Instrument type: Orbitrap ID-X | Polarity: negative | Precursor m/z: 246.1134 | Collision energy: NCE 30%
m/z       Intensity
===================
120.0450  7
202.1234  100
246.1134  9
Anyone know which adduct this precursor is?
[M-H]-
Molecular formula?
C14H17NO3
Suggested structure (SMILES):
CC1(C(=O)O)CCCN(C(=O)c2ccccc2)C1
